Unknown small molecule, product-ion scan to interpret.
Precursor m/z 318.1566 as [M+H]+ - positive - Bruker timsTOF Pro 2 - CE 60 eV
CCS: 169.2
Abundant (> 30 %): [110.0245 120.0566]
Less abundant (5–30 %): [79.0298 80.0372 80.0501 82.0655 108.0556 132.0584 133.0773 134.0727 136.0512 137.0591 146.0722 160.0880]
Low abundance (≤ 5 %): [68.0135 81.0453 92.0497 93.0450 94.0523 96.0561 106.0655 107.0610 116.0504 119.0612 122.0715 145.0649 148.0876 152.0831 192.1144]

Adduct [M+H]+ -> M = 318.1566 - 1.0073 = 317.1493 Da
10 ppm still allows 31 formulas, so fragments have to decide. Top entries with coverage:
C15H19N5O3 +1.7 ppm, 99%
C12H20FN5O4 -1.9 ppm, 89%
C9H20N9O2P +4.9 ppm, 99%
Equal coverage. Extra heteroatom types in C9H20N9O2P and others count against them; C15H19N5O3 stands (+1.7 ppm, RDBE 9).
Going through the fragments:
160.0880 C9H10N3+, loss of C6H10N2O3
136.0512 C6H6N3O+, loss of C9H14N2O2
133.0773 C8H9N2+, loss of C7H11N3O3
132.0584 C7H6N3+, loss of C8H14N2O3
120.0566 C6H6N3+, loss of C9H14N2O3
110.0245 C5H4NO2+, loss of C10H16N4O
108.0556 C5H6N3+, loss of C10H14N2O3
82.0655 C5H8N+, loss of C10H12N4O3
80.0372 C4H4N2+, loss of C11H16N3O3
Substructure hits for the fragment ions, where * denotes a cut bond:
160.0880 *CC1CC(*)CN1c1ccncn1
110.0245 *C(=O)c1ncoc1C
108.0556 *CN(*)c1ccncn1
80.0372 *c1ccncn1
Top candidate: N-{[(2R,4R)-4-methoxy-1-(pyrimidin-4-yl)pyrrolidin-2-yl]methyl}-5-methyl-1,3-oxazole-4-carboxamide, C15H19N5O3, SMILES COC1CC(CNC(=O)c2ncoc2C)N(c2ccncn2)C1
